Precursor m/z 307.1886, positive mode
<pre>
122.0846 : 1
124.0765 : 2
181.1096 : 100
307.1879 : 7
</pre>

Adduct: [M+H]+
Candidate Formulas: C14H22N6O2 (+2.9 ppm), C9H22F4N6O (+7.2 ppm), C13H26N2O6 (+7.3 ppm), C11H26N6O2S (-8.1 ppm); 19 CHNOPSFCl formulas within 10 ppm
Formula: C14H22N6O2
Groups: methoxy, tertiary amine, pyrrolidine
Smiles: COC1CN(Cc2nc(C(C)(C)C)no2)CC1c1c[nH]nn1
Instrument: Bruker timsTOF Pro 2
Collision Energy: 20 eV
